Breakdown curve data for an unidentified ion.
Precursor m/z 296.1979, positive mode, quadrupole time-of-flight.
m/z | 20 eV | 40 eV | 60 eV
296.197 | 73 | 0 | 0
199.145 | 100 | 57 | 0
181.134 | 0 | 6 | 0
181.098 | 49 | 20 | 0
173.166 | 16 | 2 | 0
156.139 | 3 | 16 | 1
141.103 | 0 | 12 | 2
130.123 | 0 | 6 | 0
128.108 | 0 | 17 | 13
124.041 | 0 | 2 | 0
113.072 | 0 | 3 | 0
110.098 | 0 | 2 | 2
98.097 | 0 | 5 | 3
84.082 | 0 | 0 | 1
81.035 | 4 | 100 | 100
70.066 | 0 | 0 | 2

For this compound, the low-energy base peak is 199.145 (C10H19N2O2+) and the high-energy base peak is 81.035 (C5H5O+).
ADDUCT	[M+H]+
FRAGMENTS	199.145 C10H19N2O2+; 181.098 C9H13N2O2+; 173.166 C9H21N2O+; 156.139 C9H18NO+; 141.103 C7H13N2O+; 128.108 C7H14NO+; 81.035 C5H5O+
FORMULA	C15H25N3O3
SMILES	CC1CN(CCCNC(=O)NCc2ccco2)CC(C)O1
